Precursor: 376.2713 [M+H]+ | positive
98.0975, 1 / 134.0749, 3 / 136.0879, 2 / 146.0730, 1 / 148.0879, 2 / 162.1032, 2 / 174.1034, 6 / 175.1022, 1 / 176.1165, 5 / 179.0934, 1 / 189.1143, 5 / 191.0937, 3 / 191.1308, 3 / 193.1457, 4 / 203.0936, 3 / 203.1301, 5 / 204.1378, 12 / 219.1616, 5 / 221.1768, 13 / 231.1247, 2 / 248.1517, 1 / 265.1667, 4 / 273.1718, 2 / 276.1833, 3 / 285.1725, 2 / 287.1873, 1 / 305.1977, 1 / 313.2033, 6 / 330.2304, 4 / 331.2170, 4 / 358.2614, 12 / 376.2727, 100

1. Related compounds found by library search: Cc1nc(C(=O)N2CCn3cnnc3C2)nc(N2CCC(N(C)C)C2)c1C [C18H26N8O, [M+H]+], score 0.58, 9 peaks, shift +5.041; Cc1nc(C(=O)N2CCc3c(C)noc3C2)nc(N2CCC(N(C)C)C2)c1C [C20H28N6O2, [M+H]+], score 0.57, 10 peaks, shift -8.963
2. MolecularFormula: C20H33N5O2
3. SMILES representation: CCC1(O)CCN(C(=O)c2nc(C)c(C)c(N3CCC(N(C)C)C3)n2)CC1
4. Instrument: Bruker timsTOF Pro 2
5. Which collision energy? stepped 20/40/60 eV
6. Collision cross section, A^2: 195.8
